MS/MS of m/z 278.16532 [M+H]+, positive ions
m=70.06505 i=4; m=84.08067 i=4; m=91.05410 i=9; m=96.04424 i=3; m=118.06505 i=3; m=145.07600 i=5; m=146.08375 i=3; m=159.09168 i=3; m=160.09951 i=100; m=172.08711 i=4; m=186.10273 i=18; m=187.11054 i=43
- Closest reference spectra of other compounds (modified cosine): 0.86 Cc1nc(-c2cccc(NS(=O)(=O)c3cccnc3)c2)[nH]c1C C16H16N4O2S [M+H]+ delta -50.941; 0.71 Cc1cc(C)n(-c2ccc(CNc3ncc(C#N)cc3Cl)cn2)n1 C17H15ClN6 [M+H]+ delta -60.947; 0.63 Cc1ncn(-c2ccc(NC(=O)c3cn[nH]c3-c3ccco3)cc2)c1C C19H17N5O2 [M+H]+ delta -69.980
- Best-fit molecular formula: C18H19N3
- Identify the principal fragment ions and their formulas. 187.11054 C11H13N3+; 186.10273 C11H12N3+; 91.05410 C7H7+
- Compound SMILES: Cc1nc(-c2cccc(NCc3ccccc3)c2)[nH]c1C
- Instrument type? Orbitrap ID-X
- CE: NCE 60
